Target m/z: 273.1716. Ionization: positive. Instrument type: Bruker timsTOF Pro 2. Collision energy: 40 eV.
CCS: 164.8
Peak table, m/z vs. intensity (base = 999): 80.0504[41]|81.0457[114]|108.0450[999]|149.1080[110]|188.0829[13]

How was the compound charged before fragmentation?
[M+H]+
Formula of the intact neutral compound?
C15H20N4O
Translate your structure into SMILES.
Cc1[nH]ccc1C(=O)NCc1ccn(C2CCCC2)n1
So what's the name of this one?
N-[(1-cyclopentyl-1H-pyrazol-3-yl)methyl]-2-methyl-1H-pyrrole-3-carboxamide
